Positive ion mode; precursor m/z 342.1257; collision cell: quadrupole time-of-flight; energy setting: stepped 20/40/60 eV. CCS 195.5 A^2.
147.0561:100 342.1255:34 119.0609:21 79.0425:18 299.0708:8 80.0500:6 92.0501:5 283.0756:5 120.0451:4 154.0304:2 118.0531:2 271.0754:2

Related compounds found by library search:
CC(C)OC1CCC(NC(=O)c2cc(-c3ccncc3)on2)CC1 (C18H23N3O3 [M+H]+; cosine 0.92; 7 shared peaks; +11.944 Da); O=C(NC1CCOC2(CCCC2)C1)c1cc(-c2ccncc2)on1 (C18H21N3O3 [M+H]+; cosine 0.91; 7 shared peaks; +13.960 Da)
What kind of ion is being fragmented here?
[M+H]+
Candidate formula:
C18H16FN3O3
Which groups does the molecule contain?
amide; benzene ring; pyridine; aryl fluoride
Any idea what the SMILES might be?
CCCOc1cc(F)ccc1NC(=O)c1cc(-c2ccncc2)on1
